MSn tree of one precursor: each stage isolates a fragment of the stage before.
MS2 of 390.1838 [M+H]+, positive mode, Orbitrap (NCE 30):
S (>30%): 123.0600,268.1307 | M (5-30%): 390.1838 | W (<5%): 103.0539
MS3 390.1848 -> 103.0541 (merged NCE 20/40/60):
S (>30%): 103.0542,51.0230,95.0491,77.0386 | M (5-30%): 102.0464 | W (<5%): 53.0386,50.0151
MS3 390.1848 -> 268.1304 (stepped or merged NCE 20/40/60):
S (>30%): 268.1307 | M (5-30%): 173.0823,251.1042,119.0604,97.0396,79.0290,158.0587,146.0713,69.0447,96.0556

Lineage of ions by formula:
C21H21FN7+ -(C13H14FN7)-> C8H7+
C21H21FN7+ -(C8H7F)-> C13H14N7+
What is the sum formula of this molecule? C21H20FN7
Output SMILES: CC(Nc1cc(-c2cnn(C)c2)cc(Nc2cnccn2)n1)c1ccc(F)cc1
What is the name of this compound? ilginatinib
